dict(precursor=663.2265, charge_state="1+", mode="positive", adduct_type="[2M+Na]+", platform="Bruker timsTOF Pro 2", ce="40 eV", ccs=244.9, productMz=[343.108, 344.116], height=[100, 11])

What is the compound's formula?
C16H20N2O3S
